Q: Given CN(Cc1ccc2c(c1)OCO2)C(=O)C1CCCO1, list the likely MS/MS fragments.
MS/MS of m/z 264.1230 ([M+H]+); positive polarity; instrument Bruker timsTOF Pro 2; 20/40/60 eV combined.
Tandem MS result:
> 77.0387=0.18
> 79.0542=0.04
> 105.0337=0.06
> 135.0446=1.00
